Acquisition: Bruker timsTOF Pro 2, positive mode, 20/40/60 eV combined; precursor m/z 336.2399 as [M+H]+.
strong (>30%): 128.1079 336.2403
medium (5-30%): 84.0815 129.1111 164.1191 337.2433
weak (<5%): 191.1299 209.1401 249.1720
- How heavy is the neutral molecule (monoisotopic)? 335.2321
- Which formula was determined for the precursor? C17H30N5O2+
- Main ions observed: 164.1191 C9H14N3+, 128.1079 C7H14NO+, 84.0815 C5H10N+
- What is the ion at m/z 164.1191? C9H14N3+
- Product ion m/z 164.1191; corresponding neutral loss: C8H16N2O2
- Informative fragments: 84.0815 = tetrahydropyridinium (piperidine type)
- Which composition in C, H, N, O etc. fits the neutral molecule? C17H29N5O2
- Sum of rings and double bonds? 6
- Groups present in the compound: amide, tertiary amine, aniline nitrogen, piperidine, morpholine, pyrazole
- Proposed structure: Cn1nccc1N1CCCC(NC(=O)C(C)(C)N2CCOCC2)C1
- Name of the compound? 2-methyl-N-[1-(1-methyl-1H-pyrazol-5-yl)piperidin-3-yl]-2-(morpholin-4-yl)propanamide
